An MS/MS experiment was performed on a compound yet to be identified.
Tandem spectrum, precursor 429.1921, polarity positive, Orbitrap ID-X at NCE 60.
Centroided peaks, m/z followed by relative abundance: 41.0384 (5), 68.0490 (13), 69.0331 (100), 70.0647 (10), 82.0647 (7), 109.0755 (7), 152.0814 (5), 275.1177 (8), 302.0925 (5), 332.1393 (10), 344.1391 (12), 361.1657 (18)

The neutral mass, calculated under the [M+H]+ assumption, is 429.1921 - 1.0073 = 428.1848 Da.
77 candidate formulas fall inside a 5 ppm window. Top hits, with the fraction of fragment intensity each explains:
C25H24N4O3 0.0 ppm, 100%
C17H25F5N4O3 +0.3 ppm, 100%
C15H22F2N10O3 +0.9 ppm, 100%
C17H28N6O5S +1.5 ppm, 100%
Coverage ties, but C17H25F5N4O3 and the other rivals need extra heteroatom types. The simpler C25H24N4O3 is right (0.0 ppm; RDBE 16).
The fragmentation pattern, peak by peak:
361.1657 C21H21N4O2+, loss of C4H4O
344.1391 C21H18N3O2+, loss of C4H7NO
332.1393 C20H18N3O2+, loss of C5H7NO
302.0925 C18H12N3O2+, loss of C7H13NO
152.0814 C7H10N3O+, loss of C18H15NO2
82.0647 C5H8N+, loss of C20H17N3O3
70.0647 C4H8N+, loss of C21H17N3O3; pyrrolinium (proline/pyrrolidine immonium)
69.0331 C4H5O+, loss of C21H20N4O2
68.0490 C4H6N+, loss of C21H19N3O3
Rough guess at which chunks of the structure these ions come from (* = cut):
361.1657 *N1CCC(Cc2n[nH]c(=O)n2-c2ccc(-c3ccc4occc4c3)cc2)C1
344.1391 *CCC(C*)Cc1n[nH]c(=O)n1-c1ccc(-c2ccc3occc3c2)cc1
302.0925 *C(*)Cc1n[nH]c(=O)n1-c1ccc(-c2ccc3occc3c2)cc1
82.0647 *CC1CCN(*)C1
The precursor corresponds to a C25H24N4O3 species with structure C1CC1C(=O)N1CCC(Cc2n[nH]c(=O)n2-c2ccc(-c3ccc4occc4c3)cc2)C1.
Class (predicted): Organoheterocyclic compounds > Benzofurans > Phenylbenzofurans
